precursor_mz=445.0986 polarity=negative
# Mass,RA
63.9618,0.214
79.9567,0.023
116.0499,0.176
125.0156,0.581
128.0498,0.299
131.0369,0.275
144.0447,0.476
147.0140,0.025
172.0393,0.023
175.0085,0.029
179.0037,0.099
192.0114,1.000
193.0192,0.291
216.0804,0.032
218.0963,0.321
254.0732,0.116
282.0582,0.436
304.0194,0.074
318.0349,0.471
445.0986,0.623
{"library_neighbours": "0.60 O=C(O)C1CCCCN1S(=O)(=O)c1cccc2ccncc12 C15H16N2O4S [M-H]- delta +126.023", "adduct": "[M-H]-", "candidate_formulas": "C19H25F2N2O2PS2 (-1.0 ppm), C22H23ClN2O4S (-1.9 ppm), C11H19ClF3N10O2P (-2.7 ppm); 161 CHNOPSFCl formulas within 5 ppm", "formula": "C22H23ClN2O4S", "smiles": "O=C(Cn1cc(S(=O)(=O)Cc2ccccc2Cl)c2ccccc21)NCC1CCCO1", "instrument": "Orbitrap ID-X", "collision_energy": "NCE 20/30/60 merged"}
